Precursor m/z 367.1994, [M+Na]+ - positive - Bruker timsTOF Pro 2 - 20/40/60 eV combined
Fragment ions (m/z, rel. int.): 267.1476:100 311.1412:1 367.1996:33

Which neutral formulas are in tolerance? C20H28N2O3 (+0.5 ppm), C18H25FN6 (-6.7 ppm), C17H32N2O3S (-9.3 ppm), C15H26F2N6O (-10.0 ppm); 27 CHNOPSFCl formulas within 10 ppm
Which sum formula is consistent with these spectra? C20H28N2O3
Fragment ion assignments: 267.1476 C15H20N2NaO+
Which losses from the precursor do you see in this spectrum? C5H8O2 (a Boc group, as isobutene + CO2) to 267.1476
Which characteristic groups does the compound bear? amide; carbamate; benzene ring
2D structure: CC(C)(C)OC(=O)NC1(CC(=O)NC2CCc3ccccc32)CCC1
